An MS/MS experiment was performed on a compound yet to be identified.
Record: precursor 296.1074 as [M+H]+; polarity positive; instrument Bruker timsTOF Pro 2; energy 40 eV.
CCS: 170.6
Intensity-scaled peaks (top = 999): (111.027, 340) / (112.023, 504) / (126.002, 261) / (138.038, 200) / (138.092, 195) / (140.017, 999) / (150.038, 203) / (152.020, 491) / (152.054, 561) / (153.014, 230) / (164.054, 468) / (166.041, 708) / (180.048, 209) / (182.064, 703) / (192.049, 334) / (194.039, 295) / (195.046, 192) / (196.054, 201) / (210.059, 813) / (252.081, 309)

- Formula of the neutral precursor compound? C13H17N3O3S
- SMILES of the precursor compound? COCc1noc(-c2sc(C3CCCOC3)nc2C)n1
